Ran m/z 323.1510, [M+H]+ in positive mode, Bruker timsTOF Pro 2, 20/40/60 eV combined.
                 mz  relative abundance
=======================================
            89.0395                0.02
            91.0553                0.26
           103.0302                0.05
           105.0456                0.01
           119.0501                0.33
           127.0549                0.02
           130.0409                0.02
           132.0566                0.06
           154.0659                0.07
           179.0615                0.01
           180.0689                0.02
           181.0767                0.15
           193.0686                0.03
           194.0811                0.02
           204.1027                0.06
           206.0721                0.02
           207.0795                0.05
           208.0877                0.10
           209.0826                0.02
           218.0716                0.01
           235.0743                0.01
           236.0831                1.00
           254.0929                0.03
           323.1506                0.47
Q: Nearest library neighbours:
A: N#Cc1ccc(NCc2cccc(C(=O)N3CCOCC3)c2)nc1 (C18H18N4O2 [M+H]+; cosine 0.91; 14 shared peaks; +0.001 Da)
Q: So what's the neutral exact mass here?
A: 322.1430
Q: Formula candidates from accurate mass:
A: C10H20ClFN8O (+1.4 ppm), C18H18N4O2 (+2.3 ppm), C15H22ClF3N2 (+4.2 ppm), C13H18F4N4O (+6.4 ppm), C11H23N4O5P (+9.7 ppm); 39 CHNOPSFCl formulas within 10 ppm
Q: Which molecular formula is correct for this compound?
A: C18H18N4O2
Q: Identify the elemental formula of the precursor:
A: C18H19N4O2+
Q: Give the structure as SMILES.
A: c1(C#N)cccnc1NCc1cccc(C(=O)N2CCOCC2)c1
Q: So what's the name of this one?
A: 2-({[3-(morpholine-4-carbonyl)phenyl]methyl}amino)pyridine-3-carbonitrile
